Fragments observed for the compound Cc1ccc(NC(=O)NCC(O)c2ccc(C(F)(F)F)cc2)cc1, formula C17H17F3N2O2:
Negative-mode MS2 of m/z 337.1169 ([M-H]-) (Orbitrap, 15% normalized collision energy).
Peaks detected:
mz 230.0423 abund 100;
mz 202.0475 abund 12;
mz 41.9980 abund 10;
mz 337.1161 abund 3;
mz 187.0366 abund 3
